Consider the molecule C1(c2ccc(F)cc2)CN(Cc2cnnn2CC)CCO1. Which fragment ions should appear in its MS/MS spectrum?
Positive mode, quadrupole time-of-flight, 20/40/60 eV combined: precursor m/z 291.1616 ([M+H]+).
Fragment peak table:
|Mass|height|
|---:|---:|
|98.0717|0.06|
|103.0548|0.10|
|109.0454|0.26|
|123.0610|0.11|
|127.0544|0.03|
|135.0561|0.15|
|136.0570|0.10|
|146.0530|0.04|
|147.0610|0.03|
|148.0566|0.06|
|149.0636|0.03|
|162.0720|0.03|
|164.0878|0.25|
|194.0982|1.00|
|263.1558|0.04|
|291.1621|0.53|
